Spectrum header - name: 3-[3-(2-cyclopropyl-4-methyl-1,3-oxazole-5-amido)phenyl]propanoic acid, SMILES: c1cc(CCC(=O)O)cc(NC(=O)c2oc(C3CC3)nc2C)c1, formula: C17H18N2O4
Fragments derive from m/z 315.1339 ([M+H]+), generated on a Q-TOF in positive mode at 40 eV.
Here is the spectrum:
high [>30%]: 124.0766 122.0608 94.0657
mid [5-30%]: 174.0554 170.0610 160.0765 150.0561 146.0605 142.0661 132.0456
low [<5%]: 187.0873 148.0765
